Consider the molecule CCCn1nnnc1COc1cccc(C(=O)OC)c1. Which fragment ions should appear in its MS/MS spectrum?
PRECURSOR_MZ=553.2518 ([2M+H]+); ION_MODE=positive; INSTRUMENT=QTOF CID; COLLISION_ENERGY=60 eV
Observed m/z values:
137.0596, 18 C8H9O2+ | 147.0557, 28 | 160.0397, 100 |
165.0557, 17 C9H9O3+ | 203.0567, 21 C9H7N4O2+ | 245.1045, 96 C12H13N4O2+
